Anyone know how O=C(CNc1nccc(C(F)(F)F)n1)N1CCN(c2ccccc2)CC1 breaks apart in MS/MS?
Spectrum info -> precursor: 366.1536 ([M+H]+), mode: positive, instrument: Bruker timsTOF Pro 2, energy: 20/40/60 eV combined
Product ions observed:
high (>30%): 163.1235 [C10H15N2+] 176.0436 [C6H5F3N3+]. mid (5-30%): 102.0153 120.0812 [C8H10N+] 129.0261 [C5H3F2N2+] 156.0372 [C6H4F2N3+] 204.0385 [C7H5F3N3O+] 366.1543 [C17H19F3N5O+].
CCS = 184.5
